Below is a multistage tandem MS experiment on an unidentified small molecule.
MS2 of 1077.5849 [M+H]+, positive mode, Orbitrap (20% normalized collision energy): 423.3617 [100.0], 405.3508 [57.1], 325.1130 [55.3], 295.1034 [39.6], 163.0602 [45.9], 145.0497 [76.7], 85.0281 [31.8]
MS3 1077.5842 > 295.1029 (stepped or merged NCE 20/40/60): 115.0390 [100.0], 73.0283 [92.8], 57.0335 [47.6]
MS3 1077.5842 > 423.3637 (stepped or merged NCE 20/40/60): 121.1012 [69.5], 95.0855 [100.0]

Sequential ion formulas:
C53H89O22+ -(C42H70O13)-> C11H19O9+
{"formula": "C53H88O22", "class": "Terpene glycosides", "np_class": "Terpenoids; Triterpenoids", "smiles": "CC1(C)CCC2(COC3OC(CO)C(O)C(O)C3O)C(O)CC3(C)C(=CCC4C5(C)CCC(OC6OC(COC7OC(COC8OCC(O)C(O)C8O)C(O)C(O)C7O)C(O)C(O)C6O)C(C)(C)C5CCC43C)C2C1"}
